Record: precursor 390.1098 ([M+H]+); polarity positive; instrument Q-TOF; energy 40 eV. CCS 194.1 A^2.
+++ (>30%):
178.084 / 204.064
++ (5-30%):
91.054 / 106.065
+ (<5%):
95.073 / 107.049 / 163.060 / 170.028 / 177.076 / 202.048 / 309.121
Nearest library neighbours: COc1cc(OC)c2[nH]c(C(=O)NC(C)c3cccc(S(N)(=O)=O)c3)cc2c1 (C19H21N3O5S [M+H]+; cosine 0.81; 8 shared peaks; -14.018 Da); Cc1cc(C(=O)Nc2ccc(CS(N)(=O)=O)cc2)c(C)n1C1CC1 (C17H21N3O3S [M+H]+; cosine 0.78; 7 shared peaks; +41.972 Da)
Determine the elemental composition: C16H18F3N3O3S
Peak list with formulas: 204.064 C9H9F3NO+; 202.048 C9H7F3NO+; 178.084 C8H11F3N+; 170.028 C7H8NO2S+; 107.049 C7H7O+; 106.065 C7H8N+; 95.073 C6H9N+; 91.054 C7H7+
Inferred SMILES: Cc1cc(C(=O)NCc2ccc(S(N)(=O)=O)cc2)c(C)n1CC(F)(F)F
